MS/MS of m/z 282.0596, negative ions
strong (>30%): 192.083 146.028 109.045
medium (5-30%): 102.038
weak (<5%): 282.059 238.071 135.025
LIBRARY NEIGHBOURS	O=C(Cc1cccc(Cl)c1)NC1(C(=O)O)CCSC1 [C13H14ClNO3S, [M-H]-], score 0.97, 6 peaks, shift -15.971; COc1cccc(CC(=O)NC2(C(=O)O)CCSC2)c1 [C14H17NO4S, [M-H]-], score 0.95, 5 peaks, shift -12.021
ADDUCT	[M-H]-
FORMULA	C13H14FNO3S
FRAGMENTS	192.083 C11H11FNO-, 146.028 C5H8NO2S-, 135.025 C8H4FO-, 109.045 C7H6F-, 102.038 C4H8NS-
SMILES	Fc1ccc(CC(=O)NC2(C(=O)O)CCSC2)cc1
INSTRUMENT	Bruker timsTOF Pro 2
COLLISION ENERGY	stepped 20/40/60 eV
CCS	178.0
